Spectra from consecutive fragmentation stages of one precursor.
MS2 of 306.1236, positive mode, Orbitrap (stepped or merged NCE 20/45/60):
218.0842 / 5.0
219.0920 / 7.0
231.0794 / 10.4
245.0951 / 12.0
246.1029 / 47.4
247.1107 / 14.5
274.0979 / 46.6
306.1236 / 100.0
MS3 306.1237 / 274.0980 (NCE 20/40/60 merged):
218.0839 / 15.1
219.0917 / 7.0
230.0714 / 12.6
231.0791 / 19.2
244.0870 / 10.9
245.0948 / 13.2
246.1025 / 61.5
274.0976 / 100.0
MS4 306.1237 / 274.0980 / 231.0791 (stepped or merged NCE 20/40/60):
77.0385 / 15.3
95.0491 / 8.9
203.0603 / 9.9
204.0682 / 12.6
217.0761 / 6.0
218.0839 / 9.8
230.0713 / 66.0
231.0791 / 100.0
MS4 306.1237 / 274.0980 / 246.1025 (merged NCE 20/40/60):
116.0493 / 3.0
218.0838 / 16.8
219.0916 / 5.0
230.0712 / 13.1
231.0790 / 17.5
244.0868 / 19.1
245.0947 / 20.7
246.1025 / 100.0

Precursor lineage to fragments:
C18H16N3O2+, minus CH4O gives C17H12N3O+, minus C2H3O gives C15H9N3+
C18H16N3O2+, minus CH4O gives C17H12N3O+, minus CO gives C16H12N3+
{"adduct": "[M+H]+", "formula": "C18H15N3O2", "smiles": "c1ccccc1-c1nc2n(C)c3ccccc3n2c1C(=O)OC"}
